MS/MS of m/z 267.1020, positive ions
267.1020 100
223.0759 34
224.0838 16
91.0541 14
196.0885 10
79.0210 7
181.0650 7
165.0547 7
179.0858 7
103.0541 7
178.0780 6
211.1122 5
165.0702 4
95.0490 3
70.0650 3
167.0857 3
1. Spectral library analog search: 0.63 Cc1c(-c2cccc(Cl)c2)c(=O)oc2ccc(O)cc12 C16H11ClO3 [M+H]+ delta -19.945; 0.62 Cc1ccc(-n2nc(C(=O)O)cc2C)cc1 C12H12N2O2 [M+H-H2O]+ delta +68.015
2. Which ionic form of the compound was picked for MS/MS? [M+H]+
3. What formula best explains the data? C17H14O3
4. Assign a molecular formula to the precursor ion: C17H15O3+
5. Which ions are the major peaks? 224.0838 C15H12O2+, 223.0759 C15H11O2+, 179.0858 C14H11+
6. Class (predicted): Isoflavonoids / O-methylated isoflavonoids
7. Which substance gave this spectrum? 5-Methyl-7-methoxyisoflavone
8. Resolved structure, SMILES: COc1cc(C)c2c(=O)c(-c3ccccc3)coc2c1
9. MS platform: Orbitrap ID-X
10. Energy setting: NCE 20/60 merged
